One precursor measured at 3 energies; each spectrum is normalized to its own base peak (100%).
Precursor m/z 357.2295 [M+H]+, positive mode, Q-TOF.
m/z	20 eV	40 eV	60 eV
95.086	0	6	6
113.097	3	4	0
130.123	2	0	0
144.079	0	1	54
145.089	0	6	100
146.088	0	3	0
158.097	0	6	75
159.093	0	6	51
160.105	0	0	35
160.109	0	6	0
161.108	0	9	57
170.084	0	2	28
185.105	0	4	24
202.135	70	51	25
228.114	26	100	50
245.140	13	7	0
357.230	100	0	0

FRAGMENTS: 245.140 C13H17N4O+; 228.114 C13H14N3O+; 202.135 C12H16N3+; 170.084 C11H10N2+
FORMULA: C20H28N4O2
SMILES: Cc1cc(C)cc(-n2nc(NC(=O)NC(C)C3CCOCC3)cc2C)c1
